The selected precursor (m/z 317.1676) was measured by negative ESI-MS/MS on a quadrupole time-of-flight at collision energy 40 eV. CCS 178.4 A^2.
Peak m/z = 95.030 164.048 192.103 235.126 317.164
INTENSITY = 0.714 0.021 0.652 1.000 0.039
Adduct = [M-H]-
Neutral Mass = 318.1744
Candidate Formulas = C11H23FN8S (-0.5 ppm), C18H23FN2O2 (+1.6 ppm), C16H28FO3P (-3.6 ppm), C10H22N8O4 (-4.8 ppm), C18H26N2OS (-5.4 ppm); 24 CHNOPSFCl formulas within 10 ppm
Formula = C18H23FN2O2
Fragments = 192.103 C11H14NO2-; 95.030 C6H4F-
Smiles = CC1CC1C(=O)N1CCCCC1C(=O)NCc1ccc(F)cc1
